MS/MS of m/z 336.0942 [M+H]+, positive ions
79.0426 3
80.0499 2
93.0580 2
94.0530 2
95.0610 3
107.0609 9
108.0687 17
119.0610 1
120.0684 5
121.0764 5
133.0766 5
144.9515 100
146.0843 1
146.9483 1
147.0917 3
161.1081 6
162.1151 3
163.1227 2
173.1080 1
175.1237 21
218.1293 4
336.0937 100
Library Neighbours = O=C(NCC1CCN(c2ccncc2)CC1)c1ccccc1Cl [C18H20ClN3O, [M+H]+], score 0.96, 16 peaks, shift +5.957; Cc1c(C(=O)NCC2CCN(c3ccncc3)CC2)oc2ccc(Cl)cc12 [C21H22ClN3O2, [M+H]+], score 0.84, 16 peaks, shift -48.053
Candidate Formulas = C13H19ClFN3O2S (-0.4 ppm), C16H18ClN3OS (+3.0 ppm), C11H12F3N5O4 (+8.3 ppm); 82 CHNOPSFCl formulas within 10 ppm
Formula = C16H18ClN3OS
Precursor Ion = C16H19ClN3OS+
Fragments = 175.1237 C11H15N2+; 161.1081 C10H13N2+; 144.9515 C5H2ClOS+; 133.0766 C8H9N2+; 121.0764 C7H9N2+; 120.0684 C7H8N2+; 108.0687 C6H8N2+; 107.0609 C6H7N2+
Name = 5-chloro-N-{[1-(pyridin-4-yl)piperidin-4-yl]methyl}thiophene-2-carboxamide
Smiles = O=C(NCC1CCN(c2ccncc2)CC1)c1ccc(Cl)s1
Instrument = Bruker timsTOF Pro 2
Collision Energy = 40 eV
Ccs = 183.8
